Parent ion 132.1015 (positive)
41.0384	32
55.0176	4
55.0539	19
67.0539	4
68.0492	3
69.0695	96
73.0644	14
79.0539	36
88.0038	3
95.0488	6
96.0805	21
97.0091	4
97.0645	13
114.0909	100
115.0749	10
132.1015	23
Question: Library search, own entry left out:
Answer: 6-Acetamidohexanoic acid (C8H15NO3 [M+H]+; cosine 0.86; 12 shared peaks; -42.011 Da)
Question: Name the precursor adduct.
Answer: [M+H]+
Question: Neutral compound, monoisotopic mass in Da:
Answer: 131.0946
Question: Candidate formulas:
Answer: C6H13NO2 (-3.1 ppm)
Question: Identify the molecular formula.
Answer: C6H13NO2
Question: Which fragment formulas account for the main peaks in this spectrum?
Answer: 114.0909 C6H12NO+; 79.0539 C6H7+; 69.0695 C5H9+
Question: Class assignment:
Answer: Lipids and lipid-like molecules > Fatty Acyls > Fatty acids and conjugates
Question: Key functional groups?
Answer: carboxylic acid; primary amine
Question: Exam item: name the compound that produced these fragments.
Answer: 6-aminohexanoic acid
Question: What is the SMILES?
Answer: NCCCCCC(=O)O
Question: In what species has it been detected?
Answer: Arabidopsis thaliana
Question: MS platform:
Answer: Orbitrap ID-X, MSn scans merged into one pseudo-MS2
Question: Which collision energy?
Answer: NCE 20/30/40/60 merged
